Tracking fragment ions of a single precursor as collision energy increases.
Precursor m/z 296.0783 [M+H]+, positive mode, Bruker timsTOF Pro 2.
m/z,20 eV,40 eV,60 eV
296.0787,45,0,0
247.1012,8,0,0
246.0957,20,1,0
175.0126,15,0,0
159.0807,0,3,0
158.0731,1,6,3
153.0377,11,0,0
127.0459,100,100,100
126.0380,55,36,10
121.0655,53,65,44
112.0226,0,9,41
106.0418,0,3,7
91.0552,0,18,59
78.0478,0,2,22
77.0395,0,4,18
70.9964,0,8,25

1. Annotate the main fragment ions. 175.0126 C6H9NOS2+, 153.0377 C8H9OS+, 127.0459 C6H9NS+, 126.0380 C6H8NS+, 121.0655 C8H9O+, 112.0226 C5H6NS+, 91.0552 C7H7+, 78.0478 C6H6+
2. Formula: C14H17NO2S2
3. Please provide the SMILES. CCc1nc(CS(=O)Cc2cccc(OC)c2)cs1
